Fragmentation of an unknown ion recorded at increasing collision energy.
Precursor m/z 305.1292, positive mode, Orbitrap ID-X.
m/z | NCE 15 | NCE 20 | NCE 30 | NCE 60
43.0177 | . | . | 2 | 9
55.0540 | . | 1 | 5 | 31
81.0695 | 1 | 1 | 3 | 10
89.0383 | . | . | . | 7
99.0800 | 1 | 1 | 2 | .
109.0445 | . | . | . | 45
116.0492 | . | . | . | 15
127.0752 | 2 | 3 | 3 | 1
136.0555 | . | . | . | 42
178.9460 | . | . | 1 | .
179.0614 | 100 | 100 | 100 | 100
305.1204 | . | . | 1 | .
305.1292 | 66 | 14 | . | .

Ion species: [M+H]+. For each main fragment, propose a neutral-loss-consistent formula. 179.0614 C9H8FN2O+; 136.0555 C8H7FN+; 116.0492 C8H6N+; 109.0445 C7H6F+; 81.0695 C6H9+; 55.0540 C4H7+. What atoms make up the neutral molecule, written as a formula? C16H17FN2O3. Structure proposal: CC1CC(C(=O)Nc2nc(-c3ccccc3F)co2)CCO1.
